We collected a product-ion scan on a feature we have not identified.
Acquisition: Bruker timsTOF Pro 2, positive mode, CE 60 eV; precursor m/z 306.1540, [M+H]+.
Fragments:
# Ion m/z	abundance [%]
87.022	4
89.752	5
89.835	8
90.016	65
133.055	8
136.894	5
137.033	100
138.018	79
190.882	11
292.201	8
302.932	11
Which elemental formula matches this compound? C12H18F3N5O
What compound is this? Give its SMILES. CCC1NCCC1C(=O)NCC(n1cncn1)C(F)(F)F
